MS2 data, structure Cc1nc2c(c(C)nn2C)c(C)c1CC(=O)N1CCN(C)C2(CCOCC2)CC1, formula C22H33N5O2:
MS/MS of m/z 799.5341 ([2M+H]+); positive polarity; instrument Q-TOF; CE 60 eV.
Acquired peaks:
> 30 %:
273.1718,369.2280,302.2010,400.2701
